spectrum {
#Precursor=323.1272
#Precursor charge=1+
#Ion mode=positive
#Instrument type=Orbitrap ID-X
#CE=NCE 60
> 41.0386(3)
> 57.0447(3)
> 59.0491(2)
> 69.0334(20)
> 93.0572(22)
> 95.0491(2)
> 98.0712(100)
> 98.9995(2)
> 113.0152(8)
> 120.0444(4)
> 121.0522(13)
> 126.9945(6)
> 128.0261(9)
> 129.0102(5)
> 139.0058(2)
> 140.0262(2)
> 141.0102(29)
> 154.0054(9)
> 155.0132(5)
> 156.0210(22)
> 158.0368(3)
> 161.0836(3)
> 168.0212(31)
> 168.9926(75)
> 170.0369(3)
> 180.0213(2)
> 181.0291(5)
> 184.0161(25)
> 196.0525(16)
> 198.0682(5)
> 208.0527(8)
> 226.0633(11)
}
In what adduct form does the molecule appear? [M+H]+. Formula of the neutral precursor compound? C15H19ClN4O2. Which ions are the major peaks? 168.9926 C7H4ClNO2+; 168.0212 C8H7ClNO+; 98.0712 C4H8N3+. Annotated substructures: amide, methoxy, benzene ring, aryl chloride. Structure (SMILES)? c1cc(Cl)cc(NC(=O)C(C)Cn2nc(C)nc2C)c1OC. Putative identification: N-(5-chloro-2-methoxyphenyl)-3-(3,5-dimethyl-1H-1,2,4-triazol-1-yl)-2-methylpropanamide.
